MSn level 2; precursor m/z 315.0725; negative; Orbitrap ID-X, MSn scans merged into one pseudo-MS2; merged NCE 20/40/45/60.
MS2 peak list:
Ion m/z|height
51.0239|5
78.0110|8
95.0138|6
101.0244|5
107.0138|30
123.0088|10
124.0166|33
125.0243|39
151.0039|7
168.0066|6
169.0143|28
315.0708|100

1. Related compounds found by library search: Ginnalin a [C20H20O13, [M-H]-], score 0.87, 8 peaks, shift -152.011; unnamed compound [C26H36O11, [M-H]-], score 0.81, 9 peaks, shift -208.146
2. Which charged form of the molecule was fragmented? [M-H]-
3. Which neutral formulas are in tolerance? C16H19Cl2FO (+0.2 ppm), C9H12F4N4O4 (+1.0 ppm), C13H16O9 (+1.1 ppm), C10H8F4N8 (-3.3 ppm); 29 CHNOPSFCl formulas within 5 ppm
4. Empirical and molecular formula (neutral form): C13H16O9
5. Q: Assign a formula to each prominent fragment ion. 125.0243 C6H5O3-; 124.0166 C6H4O3-; 107.0138 C6H3O2-
6. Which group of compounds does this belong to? Benzene and substituted derivatives / Benzoic acids and derivatives
7. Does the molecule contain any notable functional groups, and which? ester, phenol, alcohol, benzene ring
8. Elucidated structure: O=C(OC1COC(CO)C(O)C1O)c1cc(O)c(O)c(O)c1
9. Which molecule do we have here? Ginnalin C
10. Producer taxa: Acer rubrum, Acer pycnanthum
